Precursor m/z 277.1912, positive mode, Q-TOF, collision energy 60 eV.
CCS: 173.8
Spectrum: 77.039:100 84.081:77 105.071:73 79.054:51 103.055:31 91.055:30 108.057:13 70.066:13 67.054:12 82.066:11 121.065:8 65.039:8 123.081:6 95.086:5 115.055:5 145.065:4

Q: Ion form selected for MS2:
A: [M+H]+
Q: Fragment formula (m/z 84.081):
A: C5H10N+
Q: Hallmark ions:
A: 84.081 = tetrahydropyridinium (piperidine type), 77.039 = phenyl
Q: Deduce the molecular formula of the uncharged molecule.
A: C16H24N2O2
Q: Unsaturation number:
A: 6
Q: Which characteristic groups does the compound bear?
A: urea; benzene ring; piperidine
Q: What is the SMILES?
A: CCNC(=O)N1CCC(Oc2cc(C)ccc2C)CC1
Q: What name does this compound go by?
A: 4-(2,5-dimethylphenoxy)-N-ethylpiperidine-1-carboxamide
